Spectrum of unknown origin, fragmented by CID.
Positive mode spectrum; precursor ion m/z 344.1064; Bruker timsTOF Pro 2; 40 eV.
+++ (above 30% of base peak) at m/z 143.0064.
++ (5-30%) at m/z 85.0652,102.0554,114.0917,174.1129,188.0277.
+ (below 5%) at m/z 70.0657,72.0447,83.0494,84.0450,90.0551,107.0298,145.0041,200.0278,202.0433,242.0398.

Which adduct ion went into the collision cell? [M+H]+
Note: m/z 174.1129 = C8H16NO3+
State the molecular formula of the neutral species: C16H19ClFNO4
Degree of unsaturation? 7
Functional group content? carboxylic acid, amide, benzene ring, aryl fluoride, aryl chloride
Connectivity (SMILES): O=C(O)CCN(C(=O)Cc1c(F)cccc1Cl)C1CCOCC1
